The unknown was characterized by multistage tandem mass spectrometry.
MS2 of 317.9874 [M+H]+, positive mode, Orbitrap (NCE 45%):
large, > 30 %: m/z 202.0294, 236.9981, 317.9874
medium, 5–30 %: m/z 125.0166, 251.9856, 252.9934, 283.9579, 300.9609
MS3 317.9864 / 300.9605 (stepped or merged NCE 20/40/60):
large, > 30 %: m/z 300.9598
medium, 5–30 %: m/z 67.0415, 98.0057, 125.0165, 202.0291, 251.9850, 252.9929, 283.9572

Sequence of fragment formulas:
C11H10Cl2N3O2S+, minus H3N gives C11H7Cl2N2O2S+
{"formula": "C11H9Cl2N3O2S", "smiles": "NS(=O)(=O)c1cnccc1Nc1ccc(Cl)c(Cl)c1"}
